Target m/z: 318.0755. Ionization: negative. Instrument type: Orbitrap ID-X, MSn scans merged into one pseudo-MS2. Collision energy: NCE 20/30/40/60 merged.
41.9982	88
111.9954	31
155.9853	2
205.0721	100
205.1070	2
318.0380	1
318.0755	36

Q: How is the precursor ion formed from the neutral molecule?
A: [M-H]-
Q: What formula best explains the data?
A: C14H14ClN5O2
Q: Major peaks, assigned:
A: 205.0721 C9H9N4O2-, 111.9954 C5H3ClN-, 41.9982 CNO-
Q: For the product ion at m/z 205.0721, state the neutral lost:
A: C5H4ClN
Q: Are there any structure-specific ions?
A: 41.9982 = cyanate
Q: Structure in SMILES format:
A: O=C(NCCCNC(=O)c1cccnc1Cl)c1cnccn1
